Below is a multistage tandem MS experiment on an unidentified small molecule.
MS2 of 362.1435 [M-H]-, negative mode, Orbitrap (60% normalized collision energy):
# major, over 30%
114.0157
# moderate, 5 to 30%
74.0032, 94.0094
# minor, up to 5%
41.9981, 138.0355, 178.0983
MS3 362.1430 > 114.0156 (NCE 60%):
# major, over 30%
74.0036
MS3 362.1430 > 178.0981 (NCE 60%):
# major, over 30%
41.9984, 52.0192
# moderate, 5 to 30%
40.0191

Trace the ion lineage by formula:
C17H18F2N5O2- -(C12H16N4O2)-> C5H2F2N-
C17H18F2N5O2- -(C8H6F2N2O)-> C9H12N3O-
Q: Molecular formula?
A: C17H19F2N5O2
Q: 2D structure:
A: CCn1nc2c(cc1=O)CN(C(=O)NC(C)c1c(F)cncc1F)CC2
